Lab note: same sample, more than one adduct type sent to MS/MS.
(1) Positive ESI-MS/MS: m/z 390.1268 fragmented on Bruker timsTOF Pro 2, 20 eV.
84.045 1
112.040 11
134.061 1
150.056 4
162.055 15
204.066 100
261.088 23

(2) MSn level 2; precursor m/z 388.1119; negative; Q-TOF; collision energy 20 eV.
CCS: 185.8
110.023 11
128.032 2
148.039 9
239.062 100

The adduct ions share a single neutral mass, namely 389.1195 from 390.1268 as [M+H]+, 389.1192 from 388.1119 as [M-H]-.
- Give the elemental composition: C19H17F2N3O4
- Give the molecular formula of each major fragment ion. from the [M-H]- precursor, 148.039 C8H6NO2-, 110.023 C5H4NO2-
- Assigned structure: O=C(CCN1C(=O)COc2ccccc21)NCC(=O)Nc1ccc(F)c(F)c1
